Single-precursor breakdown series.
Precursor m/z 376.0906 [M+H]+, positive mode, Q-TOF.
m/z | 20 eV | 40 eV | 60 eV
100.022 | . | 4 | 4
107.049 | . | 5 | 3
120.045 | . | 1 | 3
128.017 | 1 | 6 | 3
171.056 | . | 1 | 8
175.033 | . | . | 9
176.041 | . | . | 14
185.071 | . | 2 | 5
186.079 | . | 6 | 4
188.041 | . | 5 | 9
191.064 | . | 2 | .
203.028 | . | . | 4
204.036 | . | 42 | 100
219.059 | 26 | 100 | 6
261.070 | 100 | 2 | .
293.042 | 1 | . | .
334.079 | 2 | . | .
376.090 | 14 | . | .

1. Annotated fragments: 261.070 C13H13N2O2S+, 219.059 C11H11N2OS+, 176.041 C9H8N2S+
2. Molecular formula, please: C16H17N5O2S2
3. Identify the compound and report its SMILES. COc1ccccc1N(C(C)=O)c1nc(CSc2nncn2C)cs1
